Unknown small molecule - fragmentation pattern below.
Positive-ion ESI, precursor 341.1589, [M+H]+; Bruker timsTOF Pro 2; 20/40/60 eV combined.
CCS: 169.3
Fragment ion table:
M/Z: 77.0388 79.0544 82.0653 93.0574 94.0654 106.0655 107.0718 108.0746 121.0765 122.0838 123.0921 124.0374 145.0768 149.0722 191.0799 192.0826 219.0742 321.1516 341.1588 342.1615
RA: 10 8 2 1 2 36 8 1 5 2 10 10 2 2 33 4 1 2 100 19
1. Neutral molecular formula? C16H19F3N4O
2. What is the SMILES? Cc1cncc(CNC(=O)Cc2c(C)nn(CC(F)(F)F)c2C)c1
